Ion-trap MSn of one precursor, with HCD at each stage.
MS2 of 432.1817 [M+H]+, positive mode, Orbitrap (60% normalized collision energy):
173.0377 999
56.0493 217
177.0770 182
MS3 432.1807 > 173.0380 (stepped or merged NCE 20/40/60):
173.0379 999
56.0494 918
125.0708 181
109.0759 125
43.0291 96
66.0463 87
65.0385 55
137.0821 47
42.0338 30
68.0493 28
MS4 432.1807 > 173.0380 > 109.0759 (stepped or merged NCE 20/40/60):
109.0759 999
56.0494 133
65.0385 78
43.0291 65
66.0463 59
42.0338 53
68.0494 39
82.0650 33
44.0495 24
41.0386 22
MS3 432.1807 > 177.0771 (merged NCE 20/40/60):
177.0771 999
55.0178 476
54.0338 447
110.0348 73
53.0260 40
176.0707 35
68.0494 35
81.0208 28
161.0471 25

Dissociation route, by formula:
C19H26N7O3S+ -(C13H17N5O)-> C6H9N2O2S+ -(O2S)-> C6H9N2+
C19H26N7O3S+ -(C11H17N3O2S)-> C8H9N4O+
FORMULA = C19H25N7O3S
SMILES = Cc1nn(C)c(C)c1S(=O)(=O)N1CCC(COc2ccc3nnc(C4CC4)n3n2)C1
